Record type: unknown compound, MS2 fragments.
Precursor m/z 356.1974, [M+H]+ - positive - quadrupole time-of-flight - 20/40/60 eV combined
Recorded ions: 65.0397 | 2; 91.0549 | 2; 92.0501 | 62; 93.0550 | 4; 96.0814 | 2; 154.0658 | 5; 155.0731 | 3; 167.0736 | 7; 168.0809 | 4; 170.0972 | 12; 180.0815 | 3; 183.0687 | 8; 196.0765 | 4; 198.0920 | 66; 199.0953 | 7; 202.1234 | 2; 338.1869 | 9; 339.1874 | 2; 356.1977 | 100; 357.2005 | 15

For [M+H]+ the neutral molecule weighs 356.1974 - 1.0073 = 355.1901.
Note: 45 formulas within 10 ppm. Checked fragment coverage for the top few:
C11H27FN7O3P +1.2 ppm, 78%
C20H25N3O3 +1.5 ppm, 85%
C11H30N7O2PS -5.1 ppm, 73%
C16H21N9O +9.1 ppm, 79%
C20H25N3O3 is favoured by the fragmentation data (+1.5 ppm; RDBE 10).
Proposed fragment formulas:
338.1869 C20H24N3O2+, loss of water (H2O)
198.0920 C13H12NO+, loss of C7H14N2O2
196.0765 C13H10NO+, loss of C7H16N2O2
183.0687 C12H9NO+, loss of C8H17N2O2
170.0972 C12H12N+, loss of C8H14N2O3
168.0809 C12H10N+, loss of C8H16N2O3
167.0736 C12H9N+, loss of C8H17N2O3
154.0658 C11H8N+, loss of C9H18N2O3
92.0501 C6H6N+, loss of C14H20N2O3
Rough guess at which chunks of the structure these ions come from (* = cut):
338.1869 *C1(CC(N)=O)CCCN(Cc2ccccc2OCc2cccnc2)C1
198.0920 *Cc1ccccc1OCc1cccnc1
196.0765 *Cc1ccccc1OCc1cccnc1
183.0687 *c1ccccc1OCc1cccnc1
Pretty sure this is 2-[3-hydroxy-1-({2-[(pyridin-3-yl)methoxy]phenyl}methyl)piperidin-3-yl]acetamide, C20H25N3O3, SMILES NC(=O)CC1(O)CCCN(Cc2ccccc2OCc2cccnc2)C1.
